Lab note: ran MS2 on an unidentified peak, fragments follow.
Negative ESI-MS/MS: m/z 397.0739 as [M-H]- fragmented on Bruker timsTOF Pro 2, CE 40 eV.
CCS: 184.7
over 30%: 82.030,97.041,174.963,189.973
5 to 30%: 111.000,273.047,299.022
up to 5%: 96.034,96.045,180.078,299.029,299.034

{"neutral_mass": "398.0816", "formula": "C16H19ClN4O4S", "groups": "amide; tertiary amine; sulfonamide; benzene ring; piperazine; aryl chloride", "smiles": "Cc1cc(NC(=O)CN2CCN(S(=O)(=O)c3ccc(Cl)cc3)CC2)no1"}
